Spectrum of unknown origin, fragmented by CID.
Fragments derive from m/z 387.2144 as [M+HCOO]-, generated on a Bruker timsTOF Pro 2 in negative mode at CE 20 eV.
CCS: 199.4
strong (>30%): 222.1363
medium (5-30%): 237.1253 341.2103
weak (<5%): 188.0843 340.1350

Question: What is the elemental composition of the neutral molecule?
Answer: C18H26N6O
Question: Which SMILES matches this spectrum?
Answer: Cc1cnccc1CCNC(=O)NC1CCCN(c2cnn(C)c2)C1
